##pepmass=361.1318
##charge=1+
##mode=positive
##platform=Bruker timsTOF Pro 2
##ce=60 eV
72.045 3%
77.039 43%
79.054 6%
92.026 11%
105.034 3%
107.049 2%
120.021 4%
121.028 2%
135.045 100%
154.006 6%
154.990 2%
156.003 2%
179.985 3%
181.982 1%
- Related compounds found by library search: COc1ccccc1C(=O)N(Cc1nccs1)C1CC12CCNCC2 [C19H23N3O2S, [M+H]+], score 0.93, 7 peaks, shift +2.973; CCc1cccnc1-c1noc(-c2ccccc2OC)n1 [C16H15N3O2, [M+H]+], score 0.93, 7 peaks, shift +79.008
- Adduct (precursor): [M+H]+
- Neutral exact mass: 360.1241
- Formulas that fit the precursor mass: C19H21ClN2O3 (+1.3 ppm), C10H17FN10O2S (+1.3 ppm), C15H27Cl2FO4 (-7.0 ppm), C16H20F3N2O2P (+8.5 ppm); 99 CHNOPSFCl formulas within 10 ppm
- Determine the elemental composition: C19H21ClN2O3
- Which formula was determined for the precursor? C19H22ClN2O3+
- Assign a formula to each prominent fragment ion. 154.006 C7H5ClNO+, 135.045 C8H7O2+, 77.039 C6H5+
- Double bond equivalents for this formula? 10
- Putative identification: 2-chloro-N,N-diethyl-4-(2-methoxybenzamido)benzamide
- Structure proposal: CCN(CC)C(=O)c1ccc(NC(=O)c2ccccc2OC)cc1Cl
